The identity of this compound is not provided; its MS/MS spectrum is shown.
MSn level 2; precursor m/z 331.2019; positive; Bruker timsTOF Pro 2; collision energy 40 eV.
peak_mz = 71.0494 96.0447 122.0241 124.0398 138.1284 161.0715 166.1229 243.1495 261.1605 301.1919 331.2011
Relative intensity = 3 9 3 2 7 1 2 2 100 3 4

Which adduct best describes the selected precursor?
[M+H]+
Formula:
C19H26N2O3
Translate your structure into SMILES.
O=C(c1ccnc(OC2CCOC2)c1)N1CCC2(CCCC2)CC1
